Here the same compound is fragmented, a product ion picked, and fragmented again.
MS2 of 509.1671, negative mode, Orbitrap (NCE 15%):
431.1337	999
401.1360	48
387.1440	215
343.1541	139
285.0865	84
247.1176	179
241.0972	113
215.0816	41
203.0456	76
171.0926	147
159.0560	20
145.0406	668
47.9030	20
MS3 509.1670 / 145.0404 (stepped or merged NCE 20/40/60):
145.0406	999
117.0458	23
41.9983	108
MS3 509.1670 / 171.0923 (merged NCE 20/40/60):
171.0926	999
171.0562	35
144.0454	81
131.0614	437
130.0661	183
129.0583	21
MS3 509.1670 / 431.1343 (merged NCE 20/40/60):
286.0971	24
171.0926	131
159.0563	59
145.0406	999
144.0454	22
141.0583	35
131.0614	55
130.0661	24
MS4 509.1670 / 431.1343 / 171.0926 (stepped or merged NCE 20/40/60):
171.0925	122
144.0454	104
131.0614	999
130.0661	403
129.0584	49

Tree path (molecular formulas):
C25H25N4O8-, minus C17H20N2O7 gives C8H5N2O-
C25H25N4O8-, minus C14H14N2O8 gives C11H11N2-
C25H25N4O8-, minus C2H6O3 gives C23H19N4O5-, minus C12H8N2O5 gives C11H11N2-
{"adduct": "[M+HCOO]-", "formula": "C24H24N4O6", "smiles": "COC(=O)C(CC1(O)c2ccccc2N2C(=O)C(C)(C)N(O)C21)n1cnc2ccccc2c1=O", "name": "Tryptoquivaline R"}
